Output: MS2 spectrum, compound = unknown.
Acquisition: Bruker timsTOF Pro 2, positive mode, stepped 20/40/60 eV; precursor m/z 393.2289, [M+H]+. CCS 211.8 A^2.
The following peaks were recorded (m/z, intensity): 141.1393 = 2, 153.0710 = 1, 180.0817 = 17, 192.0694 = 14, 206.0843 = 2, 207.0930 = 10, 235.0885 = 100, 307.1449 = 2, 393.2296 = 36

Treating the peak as [M+H]+ leaves a neutral of 393.2289 - 1.0073 = 392.2216 Da.
Mass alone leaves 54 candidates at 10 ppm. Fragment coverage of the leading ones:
C14H30FN8O2P +0.7 ppm, 77%
C10H27F3N10O3 -0.9 ppm, 70%
C23H28N4O2 +1.0 ppm, 100%
C18H29ClN8 +3.2 ppm, 71%
Preferred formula C23H28N4O2 -- +1.0 ppm, RDBE 12, strongest fragment support.
Given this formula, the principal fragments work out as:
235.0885 C15H11N2O+, loss of C8H18N2O
207.0930 C14H11N2+, loss of C9H18N2O2
192.0694 C13H8N2+, loss of C10H21N2O2
The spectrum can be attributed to 2-{4-[1-(3-methylphenyl)-1H-1,3-benzodiazole-5-carbonyl]piperazin-1-yl}butan-1-ol, C23H28N4O2, CCC(CO)N1CCN(C(=O)c2ccc3c(c2)ncn3-c2cccc(C)c2)CC1.
